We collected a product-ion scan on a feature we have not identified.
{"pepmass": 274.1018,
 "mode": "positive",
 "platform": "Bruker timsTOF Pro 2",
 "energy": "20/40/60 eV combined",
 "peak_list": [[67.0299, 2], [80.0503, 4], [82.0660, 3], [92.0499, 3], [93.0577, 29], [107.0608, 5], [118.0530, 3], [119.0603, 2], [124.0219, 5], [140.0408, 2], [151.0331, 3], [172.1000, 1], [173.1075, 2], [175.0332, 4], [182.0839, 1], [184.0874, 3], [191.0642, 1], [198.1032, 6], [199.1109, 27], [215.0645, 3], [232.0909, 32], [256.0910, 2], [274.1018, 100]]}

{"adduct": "[M+H]+", "formula": "C14H15N3OS", "smiles": "CC(=O)Nc1ccc(Sc2nc(C)cc(C)n2)cc1"}
